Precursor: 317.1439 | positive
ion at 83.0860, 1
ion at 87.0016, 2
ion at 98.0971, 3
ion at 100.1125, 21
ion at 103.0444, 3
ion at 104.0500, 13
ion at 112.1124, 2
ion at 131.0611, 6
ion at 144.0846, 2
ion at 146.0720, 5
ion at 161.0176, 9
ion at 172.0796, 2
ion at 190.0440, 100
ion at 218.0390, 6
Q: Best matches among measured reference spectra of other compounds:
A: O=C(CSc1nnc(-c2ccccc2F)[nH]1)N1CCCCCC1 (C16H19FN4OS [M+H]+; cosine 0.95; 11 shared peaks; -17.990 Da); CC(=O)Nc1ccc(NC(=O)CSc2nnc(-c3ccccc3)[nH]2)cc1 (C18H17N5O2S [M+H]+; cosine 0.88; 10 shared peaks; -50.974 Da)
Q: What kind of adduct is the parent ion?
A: [M+H]+
Q: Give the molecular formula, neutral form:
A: C16H20N4OS
Q: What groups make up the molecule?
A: amide; thioether; benzene ring; piperidine
Q: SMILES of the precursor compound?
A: CC1CCCN(C(=O)CSc2nnc(-c3ccccc3)[nH]2)C1
Q: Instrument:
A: Bruker timsTOF Pro 2
Q: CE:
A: 40 eV
Q: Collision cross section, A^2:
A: 175.9
